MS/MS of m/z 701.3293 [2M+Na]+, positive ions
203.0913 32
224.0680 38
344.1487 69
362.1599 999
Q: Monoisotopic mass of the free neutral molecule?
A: 339.1695
Q: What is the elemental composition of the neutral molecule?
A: C18H21N5O2
Q: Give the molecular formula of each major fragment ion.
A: 362.1599 C18H21N5NaO2+, 344.1487 C18H19N5NaO+, 203.0913 C8H12N4NaO+
Q: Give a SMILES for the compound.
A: CC(=O)N1Cc2ccccc2CC1C(=O)Nc1nnc(C)n1C1CC1
Q: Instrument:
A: Bruker timsTOF Pro 2
Q: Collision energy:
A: 20/40/60 eV combined
Q: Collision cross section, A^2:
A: 263.7
